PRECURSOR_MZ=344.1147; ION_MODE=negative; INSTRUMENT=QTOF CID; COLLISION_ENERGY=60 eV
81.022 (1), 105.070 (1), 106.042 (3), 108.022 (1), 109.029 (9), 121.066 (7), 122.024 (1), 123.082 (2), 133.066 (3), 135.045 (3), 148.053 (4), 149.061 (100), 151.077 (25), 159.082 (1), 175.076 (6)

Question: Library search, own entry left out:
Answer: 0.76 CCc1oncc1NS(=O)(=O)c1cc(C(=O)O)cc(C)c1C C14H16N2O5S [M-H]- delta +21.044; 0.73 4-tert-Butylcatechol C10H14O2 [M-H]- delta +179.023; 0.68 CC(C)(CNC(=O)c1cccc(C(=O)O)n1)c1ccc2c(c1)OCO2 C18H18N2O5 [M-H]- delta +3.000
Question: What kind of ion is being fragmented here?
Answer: [M-H]-
Question: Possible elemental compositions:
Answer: C18H19NO6 (+2.1 ppm), C13H21Cl2N7 (-4.6 ppm), C14H21ClFN5S (+8.6 ppm), C11H20ClN9S (-9.0 ppm), C14H20F5NOS (+9.9 ppm); 66 CHNOPSFCl formulas within 10 ppm
Question: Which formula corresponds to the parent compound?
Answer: C18H19NO6
Question: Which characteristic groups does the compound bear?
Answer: carboxylic acid, amide, benzene ring, furan
Question: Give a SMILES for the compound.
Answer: CC(C)(C(=O)NCc1ccc(C(=O)O)o1)c1ccc2c(c1)OCCO2
